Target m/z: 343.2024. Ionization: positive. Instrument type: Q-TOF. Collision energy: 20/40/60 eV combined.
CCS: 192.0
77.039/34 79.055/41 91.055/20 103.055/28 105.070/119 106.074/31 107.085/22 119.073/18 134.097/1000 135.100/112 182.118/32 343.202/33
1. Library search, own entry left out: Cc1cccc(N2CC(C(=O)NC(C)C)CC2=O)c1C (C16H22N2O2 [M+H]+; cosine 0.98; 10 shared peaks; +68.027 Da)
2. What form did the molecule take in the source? [M+H]+
3. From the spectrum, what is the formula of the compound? C20H26N2O3
4. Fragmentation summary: 182.118 C10H16NO2+, 134.097 C9H12N+, 105.070 C8H9+, 77.039 C6H5+
5. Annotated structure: CCOc1ccc(NC(=O)CNc2cc(C)ccc2C)cc1OCC
